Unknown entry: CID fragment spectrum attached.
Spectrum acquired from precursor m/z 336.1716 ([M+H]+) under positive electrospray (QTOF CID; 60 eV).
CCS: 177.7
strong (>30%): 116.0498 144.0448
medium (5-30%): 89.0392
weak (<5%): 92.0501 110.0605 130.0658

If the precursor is [M+H]+, then M = 336.1716 - 1.0073 = 335.1643 Da.
Mass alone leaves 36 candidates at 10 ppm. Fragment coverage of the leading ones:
C17H22FN3O3 -0.6 ppm, 100%
C18H26NO3P -2.1 ppm, 100%
C19H26ClNO2 -2.6 ppm, 100%
C20H21N3O2 +2.8 ppm, 100%
Parsimony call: C20H21N3O2 (+2.8 ppm, RDBE 12) beats C17H22FN3O3, which covers the fragments equally but needs more heteroatom kinds.
Main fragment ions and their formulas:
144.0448 C9H6NO+, loss of C11H16N2O
116.0498 C8H6N+, loss of C12H16N2O2
Cleaved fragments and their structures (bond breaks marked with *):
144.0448 *C(=O)c1cccc2[nH]ccc12
116.0498 *c1cccc2[nH]ccc12
Result: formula C20H21N3O2, SMILES Cc1ccc(OC2CCN(C(=O)c3cccc4[nH]ccc34)CC2)nc1
